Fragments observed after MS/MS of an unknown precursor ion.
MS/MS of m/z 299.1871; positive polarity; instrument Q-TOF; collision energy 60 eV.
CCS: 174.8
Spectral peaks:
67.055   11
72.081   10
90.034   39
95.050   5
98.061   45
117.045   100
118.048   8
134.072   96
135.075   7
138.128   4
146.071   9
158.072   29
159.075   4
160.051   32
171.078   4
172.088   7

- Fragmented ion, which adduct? [M+H]+
- Assign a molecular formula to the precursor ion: C17H23N4O+
- Assign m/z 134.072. C7H8N3+
- Formula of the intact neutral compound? C17H22N4O
- Resolved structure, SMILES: Cc1cc(C#N)cc(NC2CCC(C(=O)N3CCCC3)C2)n1
